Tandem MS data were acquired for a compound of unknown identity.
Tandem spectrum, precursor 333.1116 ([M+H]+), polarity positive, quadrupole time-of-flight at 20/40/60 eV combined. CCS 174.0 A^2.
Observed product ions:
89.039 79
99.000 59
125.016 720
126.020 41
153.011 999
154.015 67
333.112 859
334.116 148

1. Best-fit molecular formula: C16H17ClN4O2
2. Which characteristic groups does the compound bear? amide, benzene ring, pyrrolidine, pyrimidine, aryl chloride
3. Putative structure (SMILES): Cc1c(Cl)cccc1C(=O)N1CCC(c2cc(O)nc(N)n2)C1
